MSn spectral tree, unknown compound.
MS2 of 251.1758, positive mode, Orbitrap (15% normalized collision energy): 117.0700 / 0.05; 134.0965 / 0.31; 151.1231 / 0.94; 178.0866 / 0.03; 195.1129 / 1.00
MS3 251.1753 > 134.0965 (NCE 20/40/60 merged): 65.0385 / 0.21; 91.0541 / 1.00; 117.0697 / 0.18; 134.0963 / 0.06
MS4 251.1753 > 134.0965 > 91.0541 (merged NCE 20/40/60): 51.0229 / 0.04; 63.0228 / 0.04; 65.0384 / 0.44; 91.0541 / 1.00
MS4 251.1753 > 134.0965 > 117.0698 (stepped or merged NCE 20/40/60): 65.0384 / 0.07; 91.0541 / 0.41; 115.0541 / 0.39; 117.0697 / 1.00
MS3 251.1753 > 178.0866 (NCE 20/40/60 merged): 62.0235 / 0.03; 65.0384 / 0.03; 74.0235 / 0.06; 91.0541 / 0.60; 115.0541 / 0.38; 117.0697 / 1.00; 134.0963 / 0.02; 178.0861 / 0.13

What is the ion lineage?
C14H23N2O2+ -(C5H11NO2)-> C9H12N+ -(C2H5N)-> C7H7+
C14H23N2O2+ -(C5H11NO2)-> C9H12N+ -(H3N)-> C9H9+
C14H23N2O2+ -(C4H11N)-> C10H12NO2+
ADDUCT: [M+H]+
FORMULA: C14H22N2O2
SMILES: CC(C)(C)OC(=O)NC(CN)Cc1ccccc1
